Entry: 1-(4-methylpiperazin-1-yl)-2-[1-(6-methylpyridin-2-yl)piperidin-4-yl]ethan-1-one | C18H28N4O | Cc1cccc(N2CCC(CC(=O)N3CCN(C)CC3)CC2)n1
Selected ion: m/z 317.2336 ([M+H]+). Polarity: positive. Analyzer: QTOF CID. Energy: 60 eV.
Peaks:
80.050 6 C5H6N+
83.049 6 C5H7O+
92.050 47 C6H6N+
99.092 7 C5H11N2+
101.108 27 C5H13N2+
108.069 39 C6H8N2+
110.061 5 C6H8NO+
121.077 39 C7H9N2+
132.070 6 C8H8N2+
132.081 7 C9H10N+
133.076 12 C8H9N2+
135.093 8 C8H11N2+
145.077 11 C9H9N2+
147.092 10 C9H11N2+
158.085 9 C10H10N2+
171.091 9 C11H11N2+
173.108 100 C11H13N2+
Ion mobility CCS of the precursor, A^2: 176.5
